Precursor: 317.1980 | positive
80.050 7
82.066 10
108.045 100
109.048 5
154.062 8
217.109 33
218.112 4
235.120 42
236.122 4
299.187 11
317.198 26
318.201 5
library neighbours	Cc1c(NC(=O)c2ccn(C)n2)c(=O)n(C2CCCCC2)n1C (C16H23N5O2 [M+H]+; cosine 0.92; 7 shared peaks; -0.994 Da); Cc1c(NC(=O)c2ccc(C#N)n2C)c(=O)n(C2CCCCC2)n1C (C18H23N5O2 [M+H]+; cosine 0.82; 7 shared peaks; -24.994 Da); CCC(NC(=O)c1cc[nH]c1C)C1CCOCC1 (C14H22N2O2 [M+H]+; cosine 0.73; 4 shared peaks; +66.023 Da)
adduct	[M+H]+
formula	C17H24N4O2
fragments	299.187 C17H23N4O+; 235.120 C11H15N4O2+; 217.109 C11H13N4O+; 154.062 C6H8N3O2+; 108.045 C6H6NO+; 82.066 C5H8N+; 80.050 C5H6N+
smiles	Cc1c(NC(=O)c2cccn2C)c(=O)n(C2CCCCC2)n1C
instrument	Bruker timsTOF Pro 2
collision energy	stepped 20/40/60 eV
ccs	179.3
